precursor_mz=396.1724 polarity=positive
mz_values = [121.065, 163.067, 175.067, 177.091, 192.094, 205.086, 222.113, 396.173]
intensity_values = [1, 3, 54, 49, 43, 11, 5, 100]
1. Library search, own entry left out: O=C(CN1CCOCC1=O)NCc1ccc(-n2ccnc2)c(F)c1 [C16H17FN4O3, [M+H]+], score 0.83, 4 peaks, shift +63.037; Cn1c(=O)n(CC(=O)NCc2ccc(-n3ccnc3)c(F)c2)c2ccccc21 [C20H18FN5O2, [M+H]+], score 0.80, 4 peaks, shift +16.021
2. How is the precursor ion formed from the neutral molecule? [M+H]+
3. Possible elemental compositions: C22H22FN3O3 (+1.5 ppm), C17H23ClFN7O (+3.7 ppm), C17H28F2NO5P (-5.5 ppm); 103 CHNOPSFCl formulas within 10 ppm
4. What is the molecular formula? C22H22FN3O3
5. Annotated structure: c1cc(F)ccc1-c1c[nH]c(CNC(=O)C2CC2c2cc(OC)ccc2OC)n1
6. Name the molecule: 2-(2,5-dimethoxyphenyl)-N-{[4-(4-fluorophenyl)-1H-imidazol-2-yl]methyl}cyclopropane-1-carboxamide
7. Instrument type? Bruker timsTOF Pro 2
8. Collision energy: 20 eV
9. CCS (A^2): 204.1
